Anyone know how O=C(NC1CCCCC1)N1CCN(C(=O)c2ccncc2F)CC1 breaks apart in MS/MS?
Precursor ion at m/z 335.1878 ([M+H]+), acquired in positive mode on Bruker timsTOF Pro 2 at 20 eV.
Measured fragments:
S, 30-100%: 210.1044,335.1883. M, 5-30%: 167.0621,236.0836. W, 0-5%: 124.0203,253.1092.
